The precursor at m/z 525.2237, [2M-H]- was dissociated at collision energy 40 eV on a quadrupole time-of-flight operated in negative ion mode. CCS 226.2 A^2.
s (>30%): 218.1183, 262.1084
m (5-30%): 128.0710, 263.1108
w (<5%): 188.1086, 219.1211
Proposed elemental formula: C14H17NO4. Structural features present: carboxylic acid, amide, benzene ring. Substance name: 3-{[(oxan-3-yl)formamido]methyl}benzoic acid. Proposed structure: c1c(CNC(=O)C2CCCOC2)cccc1C(=O)O.
